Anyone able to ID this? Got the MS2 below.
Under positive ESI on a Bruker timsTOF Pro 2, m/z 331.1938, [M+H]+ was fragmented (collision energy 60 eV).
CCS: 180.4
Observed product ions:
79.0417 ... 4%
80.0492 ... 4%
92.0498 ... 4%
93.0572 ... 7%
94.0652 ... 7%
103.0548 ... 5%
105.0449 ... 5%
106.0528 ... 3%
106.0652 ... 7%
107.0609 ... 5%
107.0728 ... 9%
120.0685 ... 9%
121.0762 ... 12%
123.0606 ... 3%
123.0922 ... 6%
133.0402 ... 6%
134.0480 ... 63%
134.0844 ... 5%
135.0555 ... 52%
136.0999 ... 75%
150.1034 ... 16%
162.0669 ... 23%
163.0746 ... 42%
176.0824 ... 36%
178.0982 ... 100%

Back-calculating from [M+H]+, 331.1938 - 1.0073 yields a neutral mass of 330.1865 Da.
Within 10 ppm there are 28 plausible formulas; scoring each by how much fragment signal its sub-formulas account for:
C15H24F2N4O2 -0.6 ppm, 85%
C18H23FN4O +2.8 ppm, 98%
C10H22N10O3 -3.4 ppm, 83%
C15H27FN4OS -7.4 ppm, 85%
C13H26N6O2S +8.3 ppm, 83%
The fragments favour C18H23FN4O (+2.8 ppm; RDBE 9).
MS2 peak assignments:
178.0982 C9H12N3O+, loss of C9H12FN
163.0746 C8H9N3O+, loss of C10H15FN
136.0999 C8H12N2+, loss of C10H12FN2O
135.0555 C7H7N2O+, loss of C11H17FN2
134.0480 C7H6N2O+, loss of C11H18FN2
For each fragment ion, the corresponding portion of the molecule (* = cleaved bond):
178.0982 *C(=O)NCc1ccnc(N(C)C)c1
136.0999 *Cc1ccnc(N(C)C)c1
135.0555 *C(=O)NCc1ccnc(*)c1
134.0480 *C(=O)NCc1ccnc(*)c1
In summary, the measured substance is CC(c1ccccc1F)N(C)C(=O)NCc1ccnc(N(C)C)c1, of composition C18H23FN4O.
